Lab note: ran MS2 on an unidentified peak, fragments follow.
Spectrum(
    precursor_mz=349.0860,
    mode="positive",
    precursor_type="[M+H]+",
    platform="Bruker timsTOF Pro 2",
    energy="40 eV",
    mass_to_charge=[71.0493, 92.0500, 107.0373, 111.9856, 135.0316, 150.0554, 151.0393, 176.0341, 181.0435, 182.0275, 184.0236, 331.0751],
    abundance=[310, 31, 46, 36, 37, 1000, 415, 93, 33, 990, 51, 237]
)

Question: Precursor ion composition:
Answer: C16H17N2O5S+
Question: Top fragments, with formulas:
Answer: 331.0751 C16H15N2O4S+; 182.0275 C8H8NO2S+; 176.0341 C9H6NO3+; 151.0393 C8H7O3+; 150.0554 C8H8NO2+; 135.0316 C7H5NO2+; 107.0373 C6H5NO+; 71.0493 C4H7O+
Question: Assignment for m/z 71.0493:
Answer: C4H7O+
Question: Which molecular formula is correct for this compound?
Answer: C16H16N2O5S
Question: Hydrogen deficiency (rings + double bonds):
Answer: 10
Question: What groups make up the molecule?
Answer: carboxylic acid; amide; methoxy; benzene ring; thiazole
Question: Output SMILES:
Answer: COc1cc(NC(=O)c2csc(C3CCCO3)n2)ccc1C(=O)O
